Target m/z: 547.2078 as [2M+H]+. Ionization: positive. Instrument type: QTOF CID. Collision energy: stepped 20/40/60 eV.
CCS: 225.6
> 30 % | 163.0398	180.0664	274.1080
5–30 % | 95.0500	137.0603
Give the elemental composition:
C15H15NO4
Please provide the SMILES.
O=C(NCCc1ccco1)c1ccc2c(c1)OCCO2
